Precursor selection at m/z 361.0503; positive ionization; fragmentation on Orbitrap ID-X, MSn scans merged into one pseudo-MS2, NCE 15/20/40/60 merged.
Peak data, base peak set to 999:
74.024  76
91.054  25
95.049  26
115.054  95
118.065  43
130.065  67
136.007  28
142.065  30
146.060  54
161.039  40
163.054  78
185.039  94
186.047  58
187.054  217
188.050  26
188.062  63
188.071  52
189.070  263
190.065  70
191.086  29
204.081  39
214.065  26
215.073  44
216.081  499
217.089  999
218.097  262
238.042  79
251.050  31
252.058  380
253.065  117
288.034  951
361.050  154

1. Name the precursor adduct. [M+H]+
2. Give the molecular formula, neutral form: C18H14Cl2N2O2
3. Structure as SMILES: O=C(O)C1Cc2c([nH]c3ccccc23)C(c2ccc(Cl)cc2Cl)N1
4. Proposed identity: GNF-Pf-4188
